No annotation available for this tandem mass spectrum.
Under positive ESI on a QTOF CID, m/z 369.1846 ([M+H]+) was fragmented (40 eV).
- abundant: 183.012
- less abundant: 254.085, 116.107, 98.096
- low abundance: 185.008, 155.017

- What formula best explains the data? C18H28N2O4S
- Which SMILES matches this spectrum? CC1CN(C(C)(C)CNC(=O)c2cccc(S(C)(=O)=O)c2)CC(C)O1
